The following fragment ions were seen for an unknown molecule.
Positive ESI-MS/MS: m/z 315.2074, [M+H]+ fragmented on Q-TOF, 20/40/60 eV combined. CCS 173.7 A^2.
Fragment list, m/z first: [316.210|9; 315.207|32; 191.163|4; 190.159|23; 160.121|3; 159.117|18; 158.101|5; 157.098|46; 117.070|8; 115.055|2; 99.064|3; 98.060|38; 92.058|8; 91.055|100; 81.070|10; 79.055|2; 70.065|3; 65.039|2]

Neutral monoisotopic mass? 314.1994. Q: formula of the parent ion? C19H27N2O2+. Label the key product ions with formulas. 190.159 C13H20N+; 159.117 C12H15+; 157.098 C7H13N2O2+; 98.060 C5H8NO+; 91.055 C7H7+. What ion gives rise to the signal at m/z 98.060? C5H8NO+. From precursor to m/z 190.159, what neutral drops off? C6H7NO2. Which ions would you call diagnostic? 91.055 = benzyl/tropylium. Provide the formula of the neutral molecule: C19H26N2O2. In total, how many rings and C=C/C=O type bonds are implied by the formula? 8. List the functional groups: amide; lactam; benzene ring. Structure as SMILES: CN(C(=O)C1CCCC(=O)N1)C1CCCCC1c1ccccc1.
